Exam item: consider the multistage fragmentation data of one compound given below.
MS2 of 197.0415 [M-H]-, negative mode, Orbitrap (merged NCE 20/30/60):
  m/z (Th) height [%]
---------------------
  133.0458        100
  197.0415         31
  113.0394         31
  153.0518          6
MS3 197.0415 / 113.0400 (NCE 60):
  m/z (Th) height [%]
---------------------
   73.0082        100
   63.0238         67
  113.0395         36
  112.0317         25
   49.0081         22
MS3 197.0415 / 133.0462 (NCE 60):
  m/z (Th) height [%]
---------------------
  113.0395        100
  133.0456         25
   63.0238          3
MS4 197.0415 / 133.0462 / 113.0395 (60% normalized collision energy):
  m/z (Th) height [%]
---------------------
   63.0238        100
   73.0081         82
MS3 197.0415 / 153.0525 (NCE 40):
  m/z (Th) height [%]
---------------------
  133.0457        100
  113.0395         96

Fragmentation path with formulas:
C10H7F2O2-, minus CH2F2O2 gives C9H5-
C10H7F2O2-, minus CHFO2 gives C9H6F-, minus FH gives C9H5-
C10H7F2O2-, minus CO2 gives C9H7F2-
Which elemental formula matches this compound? C10H8F2O2. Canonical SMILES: O=C(O)C1CC1c1cccc(F)c1F.
